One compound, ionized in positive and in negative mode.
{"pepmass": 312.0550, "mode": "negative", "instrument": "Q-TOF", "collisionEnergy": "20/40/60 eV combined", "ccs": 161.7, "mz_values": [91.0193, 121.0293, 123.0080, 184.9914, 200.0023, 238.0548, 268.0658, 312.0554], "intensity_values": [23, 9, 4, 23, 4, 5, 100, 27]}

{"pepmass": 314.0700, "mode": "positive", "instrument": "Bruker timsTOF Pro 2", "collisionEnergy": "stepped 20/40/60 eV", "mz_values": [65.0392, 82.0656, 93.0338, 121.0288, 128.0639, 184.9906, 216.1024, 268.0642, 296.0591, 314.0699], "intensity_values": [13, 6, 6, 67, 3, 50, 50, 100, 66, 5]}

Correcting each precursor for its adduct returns 313.0623 from 312.0550 as [M-H]-; 313.0627 from 314.0700 as [M+H]+.
Q: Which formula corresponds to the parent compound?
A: C13H15NO6S
Q: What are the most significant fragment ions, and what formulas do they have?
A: from the [M-H]- precursor, 268.0658 C12H14NO4S-, 238.0548 C11H12NO3S-, 184.9914 C7H5O4S-, 121.0293 C7H5O2-, 91.0193 C6H3O-
Q: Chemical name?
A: rac-(3R,4R)-1-(1,3-dioxaindane-4-sulfonyl)-4-methylpyrrolidine-3-carboxylic acid
Q: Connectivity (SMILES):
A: C1(C)CN(S(=O)(=O)c2cccc3c2OCO3)CC1C(=O)O
